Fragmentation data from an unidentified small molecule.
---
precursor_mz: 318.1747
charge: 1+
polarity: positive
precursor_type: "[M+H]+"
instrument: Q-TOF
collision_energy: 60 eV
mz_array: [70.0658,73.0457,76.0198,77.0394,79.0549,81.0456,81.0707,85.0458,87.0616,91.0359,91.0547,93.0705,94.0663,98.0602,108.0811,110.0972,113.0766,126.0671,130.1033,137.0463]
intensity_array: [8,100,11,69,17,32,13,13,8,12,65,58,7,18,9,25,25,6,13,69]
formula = C13H21F2N5O2
smiles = COCc1nnc(CNC(=O)N2CC(C)C(F)(F)C(C)C2)[nH]1
name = 4,4-difluoro-N-{[5-(methoxymethyl)-4H-1,2,4-triazol-3-yl]methyl}-3,5-dimethylpiperidine-1-carboxamide
